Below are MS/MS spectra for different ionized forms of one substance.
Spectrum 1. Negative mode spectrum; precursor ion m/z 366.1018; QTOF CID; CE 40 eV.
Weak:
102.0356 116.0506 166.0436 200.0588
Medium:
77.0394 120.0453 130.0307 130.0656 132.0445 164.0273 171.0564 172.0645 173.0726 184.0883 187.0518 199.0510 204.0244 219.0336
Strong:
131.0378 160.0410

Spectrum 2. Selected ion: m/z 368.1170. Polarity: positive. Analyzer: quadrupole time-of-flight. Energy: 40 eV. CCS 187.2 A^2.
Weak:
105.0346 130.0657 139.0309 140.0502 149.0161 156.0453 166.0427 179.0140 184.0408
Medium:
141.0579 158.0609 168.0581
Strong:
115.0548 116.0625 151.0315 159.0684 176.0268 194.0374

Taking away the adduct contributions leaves 367.1091 from 366.1018 as [M-H]-; 367.1097 from 368.1170 as [M+H]+.
1. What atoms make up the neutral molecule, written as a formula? C20H18ClN3O2
2. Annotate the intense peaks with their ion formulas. from the [M+H]+ precursor, 194.0374 C10H9ClNO+; 176.0268 C10H7ClN+; 151.0315 C9H8Cl+; 116.0625 C9H8+; 115.0548 C9H7+
3. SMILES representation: Cc1noc(-c2ccccc2)c1NC(=O)N1CCc2c(Cl)cccc2C1
